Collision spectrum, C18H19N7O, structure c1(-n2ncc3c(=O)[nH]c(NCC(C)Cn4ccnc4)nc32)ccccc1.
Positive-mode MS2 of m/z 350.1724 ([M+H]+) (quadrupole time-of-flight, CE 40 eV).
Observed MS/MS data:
large (above 30% of base peak): 240.089 [C12H10N5O+] / 282.135 [C15H16N5O+] / 211.062 [C11H7N4O+] | medium (5-30%): 186.067 / 265.109 [C15H13N4O+] | small (below 5%): 228.088 [C11H10N5O+] / 213.078 [C11H9N4O+] / 198.067 / 183.068 [C10H7N4+] / 227.081 [C11H9N5O+]
CCS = 178.6
